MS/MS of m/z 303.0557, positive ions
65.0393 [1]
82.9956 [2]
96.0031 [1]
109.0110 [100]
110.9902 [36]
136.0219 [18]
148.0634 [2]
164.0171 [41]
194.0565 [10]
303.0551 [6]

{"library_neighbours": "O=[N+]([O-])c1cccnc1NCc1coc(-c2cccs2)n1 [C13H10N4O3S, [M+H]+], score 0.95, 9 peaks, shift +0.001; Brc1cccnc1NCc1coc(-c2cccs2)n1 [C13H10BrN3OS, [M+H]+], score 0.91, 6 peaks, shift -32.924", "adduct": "[M+H]+", "neutral_mass": "302.0474", "candidate_formulas": "C13H8ClFN6 (+0.4 ppm), C13H10N4O3S (+3.5 ppm), C11H12FN2O5P (+5.4 ppm), C10H11F5N2OS (-9.3 ppm); 67 CHNOPSFCl formulas within 10 ppm", "formula": "C13H10N4O3S", "fragments": "164.0171 C8H6NOS+, 136.0219 C7H6NS+", "smiles": "c1ccc(-c2nc(CNc3ccc([N+](=O)[O-])cn3)co2)s1", "instrument": "Bruker timsTOF Pro 2", "collision_energy": "stepped 20/40/60 eV", "ccs": "165.8"}
